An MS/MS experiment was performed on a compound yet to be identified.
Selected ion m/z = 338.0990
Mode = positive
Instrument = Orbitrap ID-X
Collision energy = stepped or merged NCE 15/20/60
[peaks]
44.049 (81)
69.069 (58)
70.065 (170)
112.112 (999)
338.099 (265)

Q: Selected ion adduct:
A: [M+H]+
Q: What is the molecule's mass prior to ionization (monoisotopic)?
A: 337.0919
Q: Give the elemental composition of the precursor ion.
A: C15H20N3O2S2+
Q: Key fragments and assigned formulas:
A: 112.112 C7H14N+, 70.065 C4H8N+, 69.069 C5H9+, 44.049 C2H6N+
Q: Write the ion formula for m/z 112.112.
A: C7H14N+
Q: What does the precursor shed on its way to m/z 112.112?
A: C8H6N2O2S2
Q: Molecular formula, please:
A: C15H19N3O2S2
Q: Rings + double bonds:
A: 8
Q: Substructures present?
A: ketone, tertiary amine, thioether, piperidine, thiophene
Q: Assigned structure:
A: CC1CCN(Cc2nnc(SCC(=O)c3cccs3)o2)CC1
Q: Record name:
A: 2-({5-[(4-methyl-1-piperidinyl)methyl]-1,3,4-oxadiazol-2-yl}sulfanyl)-1-(2-thienyl)ethanone
